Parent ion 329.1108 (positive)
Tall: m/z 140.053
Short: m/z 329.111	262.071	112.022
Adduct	[M+H]+
Neutral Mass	328.1028
Formula	C13H20N4O2S2
Precursor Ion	C13H21N4O2S2+
Smiles	CCC(NS(=O)(=O)c1cnn(C(C)C)c1)c1ncc(C)s1
Instrument	Bruker timsTOF Pro 2
Collision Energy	20 eV
Ccs	176.7
